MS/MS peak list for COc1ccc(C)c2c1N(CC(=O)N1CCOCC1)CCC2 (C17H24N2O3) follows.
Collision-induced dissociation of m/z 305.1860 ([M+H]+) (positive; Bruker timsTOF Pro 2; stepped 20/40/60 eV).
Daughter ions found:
117.0701; 4 | 144.0810; 3 |
145.0651; 3 | 146.0604; 7 |
147.0679; 5 | 158.0969; 3 |
160.0761; 4 | 162.0919; 29 |
174.0920; 41 | 175.0994; 38 |
177.1151; 14 | 190.1235; 100 |
305.1864; 41
